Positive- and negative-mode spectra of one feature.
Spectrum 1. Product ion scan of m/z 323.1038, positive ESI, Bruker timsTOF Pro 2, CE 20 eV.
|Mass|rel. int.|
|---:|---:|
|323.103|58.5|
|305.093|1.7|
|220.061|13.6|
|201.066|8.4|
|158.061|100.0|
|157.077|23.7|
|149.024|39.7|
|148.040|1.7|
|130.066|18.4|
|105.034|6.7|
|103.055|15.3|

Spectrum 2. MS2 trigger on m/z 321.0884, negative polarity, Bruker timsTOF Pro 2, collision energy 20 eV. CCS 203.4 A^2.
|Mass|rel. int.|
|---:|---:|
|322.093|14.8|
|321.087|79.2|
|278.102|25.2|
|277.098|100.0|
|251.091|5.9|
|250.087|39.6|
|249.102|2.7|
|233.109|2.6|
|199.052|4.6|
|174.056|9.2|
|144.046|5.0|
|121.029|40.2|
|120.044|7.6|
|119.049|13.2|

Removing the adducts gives 322.0965 from 323.1038 as [M+H]+, 322.0957 from 321.0884 as [M-H]-.
{"formula": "C18H14N2O4", "fragments": "from the [M+H]+ precursor, 201.066 C11H9N2O2+, 158.061 C10H8NO+, 157.077 C10H9N2+, 149.024 C8H5O3+, 130.066 C9H8N+", "smiles": "c1(-c2ccccc2)nc(CNC(=O)c2cccc(C(=O)O)c2)co1", "name": "3-{[(2-phenyl-1,3-oxazol-4-yl)methyl]carbamoyl}benzoic acid"}
